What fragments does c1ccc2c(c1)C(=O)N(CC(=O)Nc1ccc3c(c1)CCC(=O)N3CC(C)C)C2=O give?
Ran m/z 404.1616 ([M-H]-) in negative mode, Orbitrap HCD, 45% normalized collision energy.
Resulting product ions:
Mz:41.998; RelativeIntensity:4; annotation:CNO-
Mz:102.034; RelativeIntensity:3; annotation:C7H4N-
Mz:132.045; RelativeIntensity:71; annotation:C8H6NO-
Mz:133.029; RelativeIntensity:8; annotation:C8H5O2-
Mz:146.024; RelativeIntensity:89; annotation:C8H4NO2-
Mz:160.040; RelativeIntensity:100; annotation:C9H6NO2-
Mz:164.034; RelativeIntensity:6
Mz:243.113; RelativeIntensity:11; annotation:C14H15N2O2-
